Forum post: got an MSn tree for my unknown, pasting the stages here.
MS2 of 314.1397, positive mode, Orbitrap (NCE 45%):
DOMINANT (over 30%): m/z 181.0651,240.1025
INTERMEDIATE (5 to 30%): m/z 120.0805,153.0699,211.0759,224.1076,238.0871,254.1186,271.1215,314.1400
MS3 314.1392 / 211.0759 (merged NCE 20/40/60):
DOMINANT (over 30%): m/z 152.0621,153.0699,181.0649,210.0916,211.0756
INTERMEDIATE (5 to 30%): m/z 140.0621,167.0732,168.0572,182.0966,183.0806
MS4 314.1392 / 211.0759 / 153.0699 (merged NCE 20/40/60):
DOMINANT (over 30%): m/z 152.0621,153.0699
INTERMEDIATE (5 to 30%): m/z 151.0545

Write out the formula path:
C18H20NO4+, minus C4H9NO2 gives C14H11O2+, minus C2H2O2 gives C12H9+
adduct: [M+H-H2O]+
formula: C18H21NO5
np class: Alkaloids / Tyrosine alkaloids
smiles: COC1C=CC23c4cc5c(cc4COC2(O)CN(C)C3C1)OCO5
name: Tazettine
